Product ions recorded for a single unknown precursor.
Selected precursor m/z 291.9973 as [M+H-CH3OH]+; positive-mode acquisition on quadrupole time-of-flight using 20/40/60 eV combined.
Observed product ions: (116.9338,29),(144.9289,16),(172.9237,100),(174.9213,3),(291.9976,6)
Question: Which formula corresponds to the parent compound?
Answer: C14H14BrNO3
Question: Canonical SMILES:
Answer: C(CNC(=O)c1coc(Br)c1)(OC)c1ccccc1
